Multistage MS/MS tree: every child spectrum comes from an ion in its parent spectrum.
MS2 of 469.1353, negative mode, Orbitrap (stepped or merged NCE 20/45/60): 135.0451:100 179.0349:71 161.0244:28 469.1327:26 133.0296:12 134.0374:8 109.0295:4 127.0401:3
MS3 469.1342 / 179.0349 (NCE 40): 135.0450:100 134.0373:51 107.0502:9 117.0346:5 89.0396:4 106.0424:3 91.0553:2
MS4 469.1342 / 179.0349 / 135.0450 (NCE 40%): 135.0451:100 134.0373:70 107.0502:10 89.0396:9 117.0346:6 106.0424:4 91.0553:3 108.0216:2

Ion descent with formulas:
C21H25O12-, minus C12H18O8 gives C9H7O4-, minus CO2 gives C8H7O2-
Adduct:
[M-H]-
What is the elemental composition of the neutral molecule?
C21H26O12
Based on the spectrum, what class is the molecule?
Phenylpropanoids and polyketides > Cinnamic acids and derivatives > Hydroxycinnamic acids and derivatives
Report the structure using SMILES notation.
O=C(C=Cc1ccc(O)c(O)c1)OC1C(O)C=CC(OC2OC(CO)C(O)C(O)C2O)C1O
